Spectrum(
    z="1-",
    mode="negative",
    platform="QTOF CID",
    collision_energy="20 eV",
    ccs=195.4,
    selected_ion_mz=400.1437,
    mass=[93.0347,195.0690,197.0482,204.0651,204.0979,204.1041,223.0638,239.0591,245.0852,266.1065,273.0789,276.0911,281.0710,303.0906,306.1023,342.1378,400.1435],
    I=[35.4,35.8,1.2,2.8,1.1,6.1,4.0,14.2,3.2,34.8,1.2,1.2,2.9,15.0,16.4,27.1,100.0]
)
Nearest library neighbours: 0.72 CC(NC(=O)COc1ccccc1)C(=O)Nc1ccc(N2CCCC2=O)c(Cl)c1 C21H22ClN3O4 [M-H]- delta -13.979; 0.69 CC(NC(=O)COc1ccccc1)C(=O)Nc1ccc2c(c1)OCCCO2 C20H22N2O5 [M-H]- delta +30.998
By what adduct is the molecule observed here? [M-H]-
What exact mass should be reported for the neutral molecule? 401.1506
Give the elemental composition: C21H24ClN3O3
What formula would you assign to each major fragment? 266.1065 C13H17ClN3O-, 195.0690 C10H12ClN2-, 93.0347 C6H5O-
Functional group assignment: amide, aniline nitrogen, benzene ring, piperazine, aryl chloride
Structure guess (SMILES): CC(NC(=O)COc1ccccc1)C(=O)N1CCN(c2cccc(Cl)c2)CC1
Common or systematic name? N-{1-[4-(3-chlorophenyl)piperazin-1-yl]-1-oxopropan-2-yl}-2-phenoxyacetamide
